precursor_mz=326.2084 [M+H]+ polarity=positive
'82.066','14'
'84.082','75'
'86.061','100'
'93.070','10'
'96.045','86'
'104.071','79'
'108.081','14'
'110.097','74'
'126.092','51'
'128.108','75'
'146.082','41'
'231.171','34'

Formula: C16H27N3O4
Precursor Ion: C16H28N3O4+
Fragments: 146.082 C6H12NO3+, 128.108 C7H14NO+, 126.092 C7H12NO+, 110.097 C7H12N+, 104.071 C4H10NO2+, 96.045 C5H6NO+, 86.061 C4H8NO+, 84.082 C5H10N+
Smiles: Cc1oncc1CN1CC(COCC(=O)N(C)C)OC(C)(C)C1
Instrument: Bruker timsTOF Pro 2
Collision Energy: 40 eV
Ccs: 177.7
